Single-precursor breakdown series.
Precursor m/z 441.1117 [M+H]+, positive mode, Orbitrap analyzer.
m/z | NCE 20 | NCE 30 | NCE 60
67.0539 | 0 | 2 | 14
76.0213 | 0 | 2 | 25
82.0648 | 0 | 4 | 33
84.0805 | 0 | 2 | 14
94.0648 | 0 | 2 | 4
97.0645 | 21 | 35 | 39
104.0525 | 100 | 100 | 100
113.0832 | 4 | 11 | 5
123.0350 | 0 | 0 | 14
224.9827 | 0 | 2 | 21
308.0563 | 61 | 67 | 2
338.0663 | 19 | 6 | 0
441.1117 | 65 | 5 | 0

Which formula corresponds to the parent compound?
C17H23F3N2O4S2
Structure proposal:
O=S(=O)(NCC1(N2CCSCC2)CCOCC1)c1ccccc1OC(F)(F)F
